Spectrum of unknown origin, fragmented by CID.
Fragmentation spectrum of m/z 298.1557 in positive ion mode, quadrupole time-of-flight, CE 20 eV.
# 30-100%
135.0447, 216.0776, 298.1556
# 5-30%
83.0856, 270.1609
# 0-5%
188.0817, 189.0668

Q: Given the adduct [M+H]+, what is the neutral mass? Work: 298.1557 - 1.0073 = 297.1484 Da.
Candidate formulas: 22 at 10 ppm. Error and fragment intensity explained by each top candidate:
C17H19N3O2 +2.3 ppm, 100%
C15H24NO3P -3.2 ppm, 100%
C16H24ClNO2 -3.8 ppm, 100%
Rather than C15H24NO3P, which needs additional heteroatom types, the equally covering C17H19N3O2 is selected (+2.3 ppm, RDBE 10).
Consistent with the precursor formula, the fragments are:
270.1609 C16H20N3O+, loss of carbon monoxide (CO)
216.0776 C11H10N3O2+, loss of C6H10
83.0856 C6H11+, loss of C11H9N3O2
Substructures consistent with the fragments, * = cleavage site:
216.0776 *Nc1oc(-c2ccc(OC)cc2)nc1C#N
83.0856 *C1CCCCC1
Identified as 5-(cyclohexylamino)-2-(4-methoxyphenyl)-1,3-oxazole-4-carbonitrile (C17H19N3O2); SMILES: COc1ccc(-c2nc(C#N)c(NC3CCCCC3)o2)cc1
